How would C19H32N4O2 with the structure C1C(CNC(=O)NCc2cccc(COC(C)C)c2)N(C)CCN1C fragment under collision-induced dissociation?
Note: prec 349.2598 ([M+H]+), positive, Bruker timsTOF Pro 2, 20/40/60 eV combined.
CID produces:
Ion m/z & Rel. Int. \\
82.067 & 0.04 \\
84.082 & 0.07 \\
96.082 & 0.02 \\
97.078 & 0.02 \\
105.071 & 0.02 \\
112.101 & 0.07 \\
113.072 & 0.03 \\
125.108 & 0.05 \\
127.124 & 0.20 \\
144.151 & 0.27 \\
170.130 & 1.00 \\
349.260 & 0.50 \\
CCS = 184.3
